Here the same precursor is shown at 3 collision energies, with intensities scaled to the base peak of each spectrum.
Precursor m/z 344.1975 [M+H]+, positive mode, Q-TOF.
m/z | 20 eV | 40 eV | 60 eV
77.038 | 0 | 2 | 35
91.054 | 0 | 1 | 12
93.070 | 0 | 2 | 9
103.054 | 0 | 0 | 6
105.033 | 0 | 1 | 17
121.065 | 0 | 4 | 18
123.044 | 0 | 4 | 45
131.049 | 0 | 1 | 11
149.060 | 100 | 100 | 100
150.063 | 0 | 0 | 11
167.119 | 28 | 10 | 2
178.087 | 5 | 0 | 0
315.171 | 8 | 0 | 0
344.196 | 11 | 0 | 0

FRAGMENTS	167.119 C9H15N2O+, 149.060 C9H9O2+, 131.049 C9H7O+, 123.044 C7H7O2+, 121.065 C8H9O+, 105.033 C7H5O+, 91.054 C7H7+, 77.038 C6H5+
FORMULA	C19H25N3O3
SMILES	CCn1cc(C2OCCC2CNCc2ccc3c(c2)OCCO3)cn1
NAME	[(2,3-dihydro-1,4-benzodioxin-6-yl)methyl]({[2-(1-ethyl-1H-pyrazol-4-yl)oxolan-3-yl]methyl})amine
